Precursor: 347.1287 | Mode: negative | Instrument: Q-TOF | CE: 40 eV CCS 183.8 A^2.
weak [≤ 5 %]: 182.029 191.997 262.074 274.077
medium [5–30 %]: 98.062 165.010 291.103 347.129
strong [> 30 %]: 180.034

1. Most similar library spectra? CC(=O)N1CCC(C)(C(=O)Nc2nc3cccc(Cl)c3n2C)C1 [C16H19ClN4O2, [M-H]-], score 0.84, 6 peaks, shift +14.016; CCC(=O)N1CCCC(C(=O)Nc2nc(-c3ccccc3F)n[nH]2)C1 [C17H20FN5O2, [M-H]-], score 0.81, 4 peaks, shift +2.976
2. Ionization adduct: [M-H]-
3. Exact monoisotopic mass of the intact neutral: 348.1353
4. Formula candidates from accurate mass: C17H21ClN4O2 (+1.9 ppm), C13H26ClFO7 (+2.5 ppm), C14H24F4O3S (-6.5 ppm), C17H26ClFO2S (+9.7 ppm); 83 CHNOPSFCl formulas within 10 ppm
5. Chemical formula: C17H21ClN4O2
6. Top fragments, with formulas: 291.103 C14H16ClN4O-; 180.034 C8H7ClN3-; 98.062 C5H8NO-
7. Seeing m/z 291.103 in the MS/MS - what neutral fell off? C3H4O
8. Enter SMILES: CCC(=O)N1CCCC(C(=O)Nc2nc3cccc(Cl)c3n2C)C1
